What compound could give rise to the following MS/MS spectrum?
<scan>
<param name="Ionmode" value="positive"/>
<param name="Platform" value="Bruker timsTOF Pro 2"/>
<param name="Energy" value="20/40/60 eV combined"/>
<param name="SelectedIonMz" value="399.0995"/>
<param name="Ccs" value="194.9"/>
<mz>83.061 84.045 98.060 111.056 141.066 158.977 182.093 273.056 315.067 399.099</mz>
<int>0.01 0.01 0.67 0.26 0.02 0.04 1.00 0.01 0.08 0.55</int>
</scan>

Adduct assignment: [M+H]+
Neutral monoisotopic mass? 398.0912
Precursor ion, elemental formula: C17H21Cl2N4O3+
Main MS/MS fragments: 315.067 C14H17Cl2N2O2+, 182.093 C8H12N3O2+, 158.977 C7H5Cl2+, 111.056 C5H7N2O+, 98.060 C5H8NO+
Which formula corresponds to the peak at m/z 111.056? C5H7N2O+
The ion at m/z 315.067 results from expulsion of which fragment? C3H4N2O
Which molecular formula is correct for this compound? C17H20Cl2N4O3
Rings/DBs: 9
Detected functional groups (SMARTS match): amide, tertiary amine, benzene ring, morpholine, aryl chloride
Which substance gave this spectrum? N-[(3,5-dichlorophenyl)methyl]-N-methyl-2-[2-(5-methyl-1,3,4-oxadiazol-2-yl)morpholin-4-yl]acetamide
Give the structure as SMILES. Cc1nnc(C2CN(CC(=O)N(C)Cc3cc(Cl)cc(Cl)c3)CCO2)o1
